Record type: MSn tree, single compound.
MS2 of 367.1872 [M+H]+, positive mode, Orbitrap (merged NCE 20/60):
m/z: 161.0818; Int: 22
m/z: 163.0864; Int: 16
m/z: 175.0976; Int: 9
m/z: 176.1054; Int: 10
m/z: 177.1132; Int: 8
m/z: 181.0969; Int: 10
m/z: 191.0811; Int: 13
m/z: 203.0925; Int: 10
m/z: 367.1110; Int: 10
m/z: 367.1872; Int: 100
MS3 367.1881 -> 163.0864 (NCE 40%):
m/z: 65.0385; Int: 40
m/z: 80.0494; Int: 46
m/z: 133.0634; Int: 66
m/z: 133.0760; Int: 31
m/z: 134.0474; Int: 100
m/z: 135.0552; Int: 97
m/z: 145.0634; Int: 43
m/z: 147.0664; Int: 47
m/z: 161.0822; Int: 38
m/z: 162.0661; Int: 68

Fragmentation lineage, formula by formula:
C19H23N6O2+ -(C10H12N4O)-> C9H11N2O+
Molecular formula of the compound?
C19H22N6O2
Resolved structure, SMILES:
c1(NC(=O)c2cncc(N3CCOCC3)c2)ccc2nc(N(C)C)[nH]c2c1
